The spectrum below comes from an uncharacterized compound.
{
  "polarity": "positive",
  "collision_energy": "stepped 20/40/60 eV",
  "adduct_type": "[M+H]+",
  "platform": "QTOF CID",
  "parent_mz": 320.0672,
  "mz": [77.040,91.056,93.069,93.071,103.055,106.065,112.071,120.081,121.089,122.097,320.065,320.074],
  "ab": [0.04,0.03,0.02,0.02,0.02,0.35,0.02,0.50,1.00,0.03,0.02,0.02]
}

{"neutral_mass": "319.0602", "precursor_ion": "C12H13F3N3O2S+", "fragments": "121.089 C8H11N+; 120.081 C8H10N+; 106.065 C7H8N+", "formula": "C12H12F3N3O2S", "rdbe": "7", "groups": "aniline nitrogen; sulfonamide; benzene ring; pyrazole; trifluoromethyl", "smiles": "Cc1ccc(C)c(NS(=O)(=O)c2c[nH]nc2C(F)(F)F)c1"}
